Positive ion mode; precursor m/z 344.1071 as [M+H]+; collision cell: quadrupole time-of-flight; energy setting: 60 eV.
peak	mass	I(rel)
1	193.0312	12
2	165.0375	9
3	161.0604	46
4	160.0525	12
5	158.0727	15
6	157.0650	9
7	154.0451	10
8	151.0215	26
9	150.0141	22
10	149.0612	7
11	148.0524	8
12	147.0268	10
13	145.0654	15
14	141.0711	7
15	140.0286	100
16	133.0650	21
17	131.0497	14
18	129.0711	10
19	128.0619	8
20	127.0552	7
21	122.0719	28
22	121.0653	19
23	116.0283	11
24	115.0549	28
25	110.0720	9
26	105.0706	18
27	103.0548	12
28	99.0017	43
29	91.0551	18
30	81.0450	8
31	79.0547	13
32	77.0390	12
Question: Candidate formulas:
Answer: C17H15ClFN5 (-0.5 ppm), C11H23Cl2N5OS (-0.6 ppm), C17H17N3O3S (+2.2 ppm), C13H16F2N5O2P (-3.3 ppm), C13H17N3O8 (-5.1 ppm); 78 CHNOPSFCl formulas within 10 ppm
Question: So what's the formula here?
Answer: C17H17N3O3S
Question: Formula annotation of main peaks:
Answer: 161.0604 C10H9O2+, 140.0286 C5H6N3S+, 122.0719 C6H8N3+, 115.0549 C9H7+, 99.0017 C3H3N2S+
Question: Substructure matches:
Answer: phenol, thioether, benzene ring
Question: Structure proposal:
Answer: C=CCn1c(C)nnc1SCc1cc(=O)oc2c(C)c(O)ccc12
Question: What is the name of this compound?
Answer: 7-hydroxy-8-methyl-4-({[5-methyl-4-(prop-2-en-1-yl)-4H-1,2,4-triazol-3-yl]sulfanyl}methyl)-2H-chromen-2-one
